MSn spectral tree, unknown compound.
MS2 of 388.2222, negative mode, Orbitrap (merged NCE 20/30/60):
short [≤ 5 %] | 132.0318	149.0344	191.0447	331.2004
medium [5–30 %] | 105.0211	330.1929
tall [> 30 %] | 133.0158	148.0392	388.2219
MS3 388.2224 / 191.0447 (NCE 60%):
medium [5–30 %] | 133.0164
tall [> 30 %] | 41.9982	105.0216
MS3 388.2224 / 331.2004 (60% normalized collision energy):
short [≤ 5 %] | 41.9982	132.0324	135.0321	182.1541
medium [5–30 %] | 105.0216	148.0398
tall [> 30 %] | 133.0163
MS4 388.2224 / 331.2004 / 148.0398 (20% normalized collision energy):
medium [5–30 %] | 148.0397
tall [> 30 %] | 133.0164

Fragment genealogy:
C21H30N3O4-, minus C12H23NO gives C9H7N2O3-
C21H30N3O4-, minus C2H3NO gives C19H27N2O3-, minus C11H21NO gives C8H6NO2-
ADDUCT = [M-H]-
FORMULA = C21H31N3O4
SMILES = COc1cc(C=NNC(=O)C2CCC(C(C)(C)C)CC2)ccc1OCC(N)=O
